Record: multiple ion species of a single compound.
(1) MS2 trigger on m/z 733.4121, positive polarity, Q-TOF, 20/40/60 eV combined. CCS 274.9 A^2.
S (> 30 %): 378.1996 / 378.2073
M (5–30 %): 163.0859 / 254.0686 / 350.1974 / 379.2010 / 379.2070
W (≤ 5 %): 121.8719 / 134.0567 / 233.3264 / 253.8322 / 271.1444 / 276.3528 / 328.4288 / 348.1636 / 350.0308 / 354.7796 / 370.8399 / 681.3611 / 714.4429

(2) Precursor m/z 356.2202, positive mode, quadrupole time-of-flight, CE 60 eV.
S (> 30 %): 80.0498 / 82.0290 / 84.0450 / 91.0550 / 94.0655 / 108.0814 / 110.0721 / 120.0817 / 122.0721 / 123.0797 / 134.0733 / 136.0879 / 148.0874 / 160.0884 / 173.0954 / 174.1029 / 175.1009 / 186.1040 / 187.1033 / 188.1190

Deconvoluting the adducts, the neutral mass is 355.2114 from 733.4121 as [2M+Na]+; 355.2129 from 356.2202 as [M+H]+.
Formula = C18H25N7O
Fragments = from the [2M+Na]+ precursor, 378.1996 C18H25N7NaO+, 134.0567 C6H9NNaO+
Smiles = n1nc(C)c(C(=O)N2CC(c3nc(C4CC4)n[nH]3)C(C3CC3)C2)n1CC
